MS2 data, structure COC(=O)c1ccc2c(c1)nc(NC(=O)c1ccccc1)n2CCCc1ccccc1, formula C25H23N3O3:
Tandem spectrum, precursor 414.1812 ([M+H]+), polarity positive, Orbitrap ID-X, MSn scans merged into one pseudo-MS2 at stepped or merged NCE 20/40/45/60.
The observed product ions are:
(51.023,96), (77.039,77) <C6H5+>, (91.054,12) <C7H7+>, (95.049,73), (98.096,12), (105.033,100) <C7H5O+>, (105.045,13), (414.181,8) <C25H24N3O3+>
